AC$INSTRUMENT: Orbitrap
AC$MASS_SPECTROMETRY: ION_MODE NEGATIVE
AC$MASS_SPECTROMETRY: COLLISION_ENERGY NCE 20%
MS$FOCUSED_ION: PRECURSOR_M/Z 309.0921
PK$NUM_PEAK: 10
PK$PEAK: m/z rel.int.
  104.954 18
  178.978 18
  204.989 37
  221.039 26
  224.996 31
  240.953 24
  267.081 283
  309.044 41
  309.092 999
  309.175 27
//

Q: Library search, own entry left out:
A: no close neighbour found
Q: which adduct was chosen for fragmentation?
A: [M-H]-
Q: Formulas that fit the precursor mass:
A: C22H14O2 (0.0 ppm), C14H18N2O4S (+2.1 ppm), C12H20F2N2OS2 (+2.8 ppm), C7H13ClF2N10 (+4.0 ppm), C15H11FN6O (+5.0 ppm); 30 CHNOPSFCl formulas within 5 ppm
Q: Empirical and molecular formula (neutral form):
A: C14H18N2O4S
Q: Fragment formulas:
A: 267.081 C12H15N2O3S-
Q: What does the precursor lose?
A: C2H2O (ketene) to 267.081
Q: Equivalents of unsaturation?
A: 7
Q: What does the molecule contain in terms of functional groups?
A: ester; amide; methoxy; pyrrolidine; thiophene
Q: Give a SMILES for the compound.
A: COC(=O)c1csc(NC(=O)C2(C)CCN(C(C)=O)C2)c1
